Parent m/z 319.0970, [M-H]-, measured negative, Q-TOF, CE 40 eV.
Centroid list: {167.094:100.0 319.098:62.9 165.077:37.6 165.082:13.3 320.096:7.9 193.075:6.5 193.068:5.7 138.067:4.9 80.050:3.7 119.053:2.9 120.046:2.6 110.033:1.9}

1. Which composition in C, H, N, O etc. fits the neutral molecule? C15H17ClN4O2
2. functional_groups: amide, benzene ring, piperidine, aryl chloride
3. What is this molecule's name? 5-[1-(2-chloro-4-methylbenzoyl)piperidin-3-yl]-2,3-dihydro-1H-1,2,4-triazol-3-one
4. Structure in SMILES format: Cc1ccc(C(=O)N2CCCC(c3nc(=O)[nH][nH]3)C2)c(Cl)c1
